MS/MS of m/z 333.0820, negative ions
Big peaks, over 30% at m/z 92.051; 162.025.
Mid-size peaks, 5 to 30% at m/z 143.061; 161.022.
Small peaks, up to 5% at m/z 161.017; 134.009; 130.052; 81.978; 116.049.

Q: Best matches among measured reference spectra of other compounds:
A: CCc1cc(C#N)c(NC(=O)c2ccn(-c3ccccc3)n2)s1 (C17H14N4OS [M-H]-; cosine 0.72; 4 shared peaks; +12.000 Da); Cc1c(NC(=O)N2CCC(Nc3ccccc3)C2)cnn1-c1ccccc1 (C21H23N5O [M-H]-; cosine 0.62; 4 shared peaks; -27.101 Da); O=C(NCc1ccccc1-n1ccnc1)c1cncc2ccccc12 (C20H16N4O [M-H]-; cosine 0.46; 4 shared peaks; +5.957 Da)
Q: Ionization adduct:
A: [M-H]-
Q: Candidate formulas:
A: C18H20ClO2P (+1.0 ppm), C18H14N4OS (+1.3 ppm), C14H19FO6S (+1.9 ppm), C14H14N4O6 (-6.2 ppm), C7H11F5N8O2 (-9.7 ppm); 91 CHNOPSFCl formulas within 10 ppm
Q: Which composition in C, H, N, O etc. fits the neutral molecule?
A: C18H14N4OS
Q: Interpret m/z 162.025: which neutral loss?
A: C10H7N2O
Q: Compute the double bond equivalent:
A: 14
Q: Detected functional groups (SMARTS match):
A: amide, nitrile, benzene ring, thiophene, pyrazole
Q: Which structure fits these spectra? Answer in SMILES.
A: C1CCc2sc(NC(=O)c3ccn(-c4ccccc4)n3)c(C#N)c21
Q: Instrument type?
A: Bruker timsTOF Pro 2
Q: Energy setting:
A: 60 eV
Q: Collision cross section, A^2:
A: 187.9
